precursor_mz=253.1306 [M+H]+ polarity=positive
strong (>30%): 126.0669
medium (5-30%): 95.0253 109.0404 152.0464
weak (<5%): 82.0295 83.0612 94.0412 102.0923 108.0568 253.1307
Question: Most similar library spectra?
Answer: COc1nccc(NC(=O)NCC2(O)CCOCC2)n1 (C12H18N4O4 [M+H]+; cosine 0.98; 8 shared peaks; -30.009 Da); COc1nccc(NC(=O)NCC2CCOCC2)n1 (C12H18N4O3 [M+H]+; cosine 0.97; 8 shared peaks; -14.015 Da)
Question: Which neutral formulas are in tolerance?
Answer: C9H21N2O4P (-2.3 ppm), C11H16N4O3 (+4.3 ppm), C9H18F2N4S (+5.2 ppm), C11H16F4N2 (-6.5 ppm), C6H17ClN8O (+7.7 ppm); 11 CHNOPSFCl formulas within 10 ppm
Question: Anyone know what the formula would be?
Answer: C11H16N4O3
Question: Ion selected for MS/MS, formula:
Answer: C11H17N4O3+
Question: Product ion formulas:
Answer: 152.0464 C6H6N3O2+, 126.0669 C5H8N3O+, 109.0404 C5H5N2O+, 95.0253 C4H3N2O+, 94.0412 C4H4N3+
Question: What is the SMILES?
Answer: COc1nccc(NC(=O)NCC2CCCO2)n1
Question: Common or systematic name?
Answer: 1-(2-methoxypyrimidin-4-yl)-3-[(oxolan-2-yl)methyl]urea
Question: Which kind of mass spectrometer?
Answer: Bruker timsTOF Pro 2
Question: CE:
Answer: stepped 20/40/60 eV
